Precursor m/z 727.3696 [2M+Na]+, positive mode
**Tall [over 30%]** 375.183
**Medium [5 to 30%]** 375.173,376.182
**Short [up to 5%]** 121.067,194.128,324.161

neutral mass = 352.1899
formula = C20H24N4O2
fragments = 194.128 C10H16N3O+
name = (4aR,7aS)-1-(1-benzyl-5-ethyl-1H-pyrazole-4-carbonyl)-octahydro-1H-pyrrolo[3,4-b]pyridin-5-one
smiles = CCc1c(C(=O)N2CCCC3C(=O)NCC32)cnn1Cc1ccccc1
instrument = Bruker timsTOF Pro 2
collision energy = 20/40/60 eV combined
ccs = 270.1
